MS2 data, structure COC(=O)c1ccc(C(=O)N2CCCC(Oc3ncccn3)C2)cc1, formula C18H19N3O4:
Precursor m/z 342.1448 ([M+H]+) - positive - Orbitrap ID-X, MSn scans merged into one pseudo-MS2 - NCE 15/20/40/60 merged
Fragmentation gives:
- high: 75.023	103.018	163.039	246.112
- mid: 77.039	119.013	120.021	135.044	163.050
- low: 74.015	79.054	91.018	92.026	93.033	95.049	153.055
